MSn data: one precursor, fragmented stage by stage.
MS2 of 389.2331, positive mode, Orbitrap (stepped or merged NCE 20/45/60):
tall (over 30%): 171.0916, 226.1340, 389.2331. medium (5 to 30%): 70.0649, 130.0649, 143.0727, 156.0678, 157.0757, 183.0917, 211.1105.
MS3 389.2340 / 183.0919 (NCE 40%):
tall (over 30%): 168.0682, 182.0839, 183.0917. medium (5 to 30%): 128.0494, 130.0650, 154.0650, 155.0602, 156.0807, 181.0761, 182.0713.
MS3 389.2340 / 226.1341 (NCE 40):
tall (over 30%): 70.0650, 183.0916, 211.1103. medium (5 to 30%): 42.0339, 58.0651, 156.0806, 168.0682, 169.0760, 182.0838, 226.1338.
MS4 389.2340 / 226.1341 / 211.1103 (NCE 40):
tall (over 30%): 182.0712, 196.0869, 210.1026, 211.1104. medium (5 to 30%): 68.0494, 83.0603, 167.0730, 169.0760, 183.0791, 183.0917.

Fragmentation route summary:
C24H29N4O+, minus C12H18N2O gives C12H11N2+
C24H29N4O+, minus C10H13NO gives C14H16N3+, minus CH3 gives C13H13N3+
Adduct	[M+H]+
Formula	C24H28N4O
Smiles	Cc1cc(C)c(NC(=O)CN2CCN(c3ccnc4ccccc34)CC2)c(C)c1
